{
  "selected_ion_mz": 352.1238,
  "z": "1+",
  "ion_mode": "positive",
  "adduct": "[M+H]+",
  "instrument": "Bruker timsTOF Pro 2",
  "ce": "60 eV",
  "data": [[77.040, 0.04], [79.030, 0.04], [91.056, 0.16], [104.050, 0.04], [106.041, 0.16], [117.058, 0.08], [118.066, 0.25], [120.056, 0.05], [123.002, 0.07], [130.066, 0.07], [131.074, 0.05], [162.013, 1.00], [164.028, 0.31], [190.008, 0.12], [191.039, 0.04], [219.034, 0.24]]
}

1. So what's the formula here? C18H17N5OS
2. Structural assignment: c1ccnc(-c2ncc(C(=O)N3CCC(Nc4ccccc4)C3)s2)n1
